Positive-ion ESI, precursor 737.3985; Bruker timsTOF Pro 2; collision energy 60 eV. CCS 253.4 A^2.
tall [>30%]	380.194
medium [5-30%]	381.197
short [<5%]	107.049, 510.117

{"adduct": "[2M+Na]+", "formula": "C20H27N3O3", "smiles": "NC(=O)C1CCC(C(=O)N2CCOCC3(CC3)C2)N1Cc1ccccc1", "name": "(2S,5R)-1-benzyl-5-{5-oxa-8-azaspiro[2.6]nonane-8-carbonyl}pyrrolidine-2-carboxamide"}
